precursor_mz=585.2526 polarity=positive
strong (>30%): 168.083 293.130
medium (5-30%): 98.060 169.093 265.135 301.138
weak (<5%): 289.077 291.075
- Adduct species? [2M+H]+
- Which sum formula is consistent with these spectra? C15H17FN2O3
- Major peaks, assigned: 293.130 C15H18FN2O3+, 98.060 C5H8NO+
- What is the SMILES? O=C1CCCC(C(=O)N2CCOc3cccc(F)c3C2)N1
- Which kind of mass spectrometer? Bruker timsTOF Pro 2
- Energy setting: 40 eV
- Collision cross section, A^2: 228.1
